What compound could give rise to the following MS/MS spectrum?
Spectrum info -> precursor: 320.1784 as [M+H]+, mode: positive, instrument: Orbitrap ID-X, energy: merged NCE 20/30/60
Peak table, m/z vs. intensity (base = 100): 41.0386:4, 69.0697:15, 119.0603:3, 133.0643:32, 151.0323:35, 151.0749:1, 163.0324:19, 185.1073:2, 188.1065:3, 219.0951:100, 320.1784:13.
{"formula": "C17H25N3OS", "smiles": "CCCCC(=O)NC(=S)Nc1ccccc1N1CCCCC1"}
